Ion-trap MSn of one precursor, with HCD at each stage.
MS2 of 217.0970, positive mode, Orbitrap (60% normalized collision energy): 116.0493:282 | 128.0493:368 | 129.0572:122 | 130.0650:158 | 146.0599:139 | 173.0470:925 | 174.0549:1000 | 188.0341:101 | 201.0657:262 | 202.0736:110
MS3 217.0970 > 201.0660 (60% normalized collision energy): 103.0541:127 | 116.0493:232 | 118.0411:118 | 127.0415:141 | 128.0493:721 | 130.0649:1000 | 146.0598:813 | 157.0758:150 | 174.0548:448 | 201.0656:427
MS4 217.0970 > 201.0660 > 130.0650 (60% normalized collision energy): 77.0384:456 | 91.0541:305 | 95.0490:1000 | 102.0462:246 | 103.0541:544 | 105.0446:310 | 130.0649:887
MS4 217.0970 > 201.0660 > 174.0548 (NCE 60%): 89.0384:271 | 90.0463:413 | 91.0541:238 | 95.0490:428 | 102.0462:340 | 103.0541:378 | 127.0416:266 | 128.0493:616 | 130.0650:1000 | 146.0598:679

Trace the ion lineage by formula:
C12H13N2O2+ -(CH4)-> C11H9N2O2+ -(C2HNO2)-> C9H8N+
C12H13N2O2+ -(CH4)-> C11H9N2O2+ -(CHN)-> C10H8NO2+
{"adduct": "[M+H]+", "formula": "C12H12N2O2", "smiles": "CN(C)c1cc(C(=O)O)c2ccccc2n1"}
